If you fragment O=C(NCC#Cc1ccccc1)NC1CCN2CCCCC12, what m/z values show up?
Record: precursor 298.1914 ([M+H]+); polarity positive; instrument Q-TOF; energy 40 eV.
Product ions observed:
# abundant (above 30% of base peak)
124.1127 141.1390
# less abundant (5-30%)
96.0813 115.0547 139.0872 167.1183
# low abundance (below 5%)
122.0974
